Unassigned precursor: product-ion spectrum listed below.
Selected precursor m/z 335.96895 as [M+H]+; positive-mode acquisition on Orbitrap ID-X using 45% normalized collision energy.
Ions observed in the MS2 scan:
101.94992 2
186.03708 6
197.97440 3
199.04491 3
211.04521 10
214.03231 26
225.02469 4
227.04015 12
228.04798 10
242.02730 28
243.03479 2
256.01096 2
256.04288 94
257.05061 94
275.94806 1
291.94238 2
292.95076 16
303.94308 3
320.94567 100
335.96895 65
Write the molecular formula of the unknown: C14H10BrNO2S. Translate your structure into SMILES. COc1cc(-c2nc3ccccc3s2)cc(Br)c1O.
